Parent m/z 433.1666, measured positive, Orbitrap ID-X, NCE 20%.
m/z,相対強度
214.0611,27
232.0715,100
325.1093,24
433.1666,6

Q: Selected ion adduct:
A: [M+H]+
Q: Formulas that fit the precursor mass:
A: C12H21F5N10S (+0.4 ppm), C24H21FN4O3 (-1.0 ppm), C18H26ClFN4O5 (+4.0 ppm), C15H28F3N4O3PS (+5.0 ppm); 99 CHNOPSFCl formulas within 5 ppm
Q: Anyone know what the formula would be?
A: C24H21FN4O3
Q: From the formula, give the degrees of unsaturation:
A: 16
Q: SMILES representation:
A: C12=C(CCCC1=O)Nc1c(C(=O)Nc3ccc(F)cc3)cnn1C2c1ccc(OC)cc1
Q: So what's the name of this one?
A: N-(4-FLUOROPHENYL)-9-(4-METHOXYPHENYL)-8-OXO-4H,5H,6H,7H,8H,9H-PYRAZOLO[3,2-B]QUINAZOLINE-3-CARBOXAMIDE
